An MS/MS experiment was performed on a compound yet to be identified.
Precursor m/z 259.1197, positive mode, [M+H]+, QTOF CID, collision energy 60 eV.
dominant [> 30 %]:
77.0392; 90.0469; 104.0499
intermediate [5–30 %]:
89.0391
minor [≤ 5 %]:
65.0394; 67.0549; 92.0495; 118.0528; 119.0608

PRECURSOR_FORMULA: C13H15N4O2+
Give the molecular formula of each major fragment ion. 77.0392 C6H5+, 67.0549 C5H7+
What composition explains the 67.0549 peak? C5H7+
Which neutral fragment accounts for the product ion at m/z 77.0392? C7H10N4O2
What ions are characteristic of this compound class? 77.0392 = phenyl
Formula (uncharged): C13H14N4O2
Name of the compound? 1-(5-phenyl-2H-1,2,3,4-tetrazol-2-yl)cyclopentane-1-carboxylic acid
SMILES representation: O=C(O)C1(n2nnc(-c3ccccc3)n2)CCCC1
